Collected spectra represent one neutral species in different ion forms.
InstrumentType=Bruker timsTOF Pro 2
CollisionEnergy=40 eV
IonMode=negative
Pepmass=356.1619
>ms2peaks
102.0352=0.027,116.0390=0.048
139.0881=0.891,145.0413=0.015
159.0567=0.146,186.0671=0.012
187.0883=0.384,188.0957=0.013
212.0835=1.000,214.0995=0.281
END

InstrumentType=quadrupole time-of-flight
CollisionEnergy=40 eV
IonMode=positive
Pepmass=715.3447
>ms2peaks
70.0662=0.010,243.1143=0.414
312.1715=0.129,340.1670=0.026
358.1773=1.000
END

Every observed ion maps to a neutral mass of 357.1692 from 356.1619 as [M-H]-, 357.1687 from 715.3447 as [2M+H]+.
Suggest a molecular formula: C19H23N3O4. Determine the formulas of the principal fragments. from the [M-H]- precursor, 214.0995 C12H12N3O-; 212.0835 C12H10N3O-; 159.0567 C9H7N2O-; 139.0881 C7H11N2O-; 116.0390 C7H4N2-. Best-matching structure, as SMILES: OC(=O)C1CCCN1C(=O)c1cccc(-c2noc(CC(C)(C)C)n2)c1.
